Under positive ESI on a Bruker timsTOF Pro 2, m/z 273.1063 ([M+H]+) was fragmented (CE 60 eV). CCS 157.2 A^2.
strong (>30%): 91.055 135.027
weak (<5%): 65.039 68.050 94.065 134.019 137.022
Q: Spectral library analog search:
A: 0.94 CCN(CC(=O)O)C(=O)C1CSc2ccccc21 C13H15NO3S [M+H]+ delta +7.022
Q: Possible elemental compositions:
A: C15H16N2OS (+2.5 ppm), C20H13F (-4.1 ppm), C11H16N2O6 (-6.7 ppm), C7H13ClN10 (-8.4 ppm); 30 CHNOPSFCl formulas within 10 ppm
Q: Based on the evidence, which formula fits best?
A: C15H16N2OS
Q: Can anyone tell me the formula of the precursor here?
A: C15H17N2OS+
Q: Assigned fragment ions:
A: 135.027 C8H7S+, 134.019 C8H6S+, 91.055 C7H7+
Q: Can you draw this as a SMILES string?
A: O=C(NCCn1cccc1)C1CSc2ccccc21
